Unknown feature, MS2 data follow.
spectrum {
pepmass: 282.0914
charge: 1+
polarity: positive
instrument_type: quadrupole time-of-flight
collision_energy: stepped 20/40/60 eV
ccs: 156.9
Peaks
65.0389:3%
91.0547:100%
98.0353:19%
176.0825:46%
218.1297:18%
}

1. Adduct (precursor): [M+H]+
2. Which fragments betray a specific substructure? 91.0547 = benzyl/tropylium
3. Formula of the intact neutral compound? C12H15N3O3S
4. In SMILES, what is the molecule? CCCn1c(O)nnc1S(=O)(=O)Cc1ccccc1
